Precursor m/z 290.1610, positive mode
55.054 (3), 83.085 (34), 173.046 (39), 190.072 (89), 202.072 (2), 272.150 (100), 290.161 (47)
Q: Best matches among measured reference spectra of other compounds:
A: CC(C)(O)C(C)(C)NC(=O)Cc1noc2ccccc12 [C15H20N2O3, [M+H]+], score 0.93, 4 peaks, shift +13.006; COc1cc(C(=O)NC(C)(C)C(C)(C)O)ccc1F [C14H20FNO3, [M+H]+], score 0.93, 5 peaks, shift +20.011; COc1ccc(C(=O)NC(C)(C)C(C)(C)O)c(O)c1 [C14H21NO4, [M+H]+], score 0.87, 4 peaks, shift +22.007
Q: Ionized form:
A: [M+H]+
Q: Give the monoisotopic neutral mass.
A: 289.1539
Q: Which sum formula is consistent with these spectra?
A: C14H19N5O2
Q: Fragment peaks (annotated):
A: 272.150 C14H18N5O+; 190.072 C8H8N5O+; 173.046 C8H5N4O+; 83.085 C6H11+; 55.054 C4H7+
Q: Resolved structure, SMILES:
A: CC(C)(O)C(C)(C)NC(=O)c1ccc(-n2cncn2)nc1
Q: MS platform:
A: Orbitrap ID-X
Q: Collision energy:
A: NCE 20
